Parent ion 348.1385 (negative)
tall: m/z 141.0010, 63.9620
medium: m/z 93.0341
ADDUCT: [M-H]-
FORMULA: C17H23N3O3S
FRAGMENTS: 141.0010 C6H5O2S-; 63.9620 O2S-
SMILES: Cc1cc(NC(=O)CCCS(=O)(=O)c2ccccc2)n(C(C)C)n1
INSTRUMENT: Orbitrap ID-X
COLLISION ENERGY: 60% (normalized)
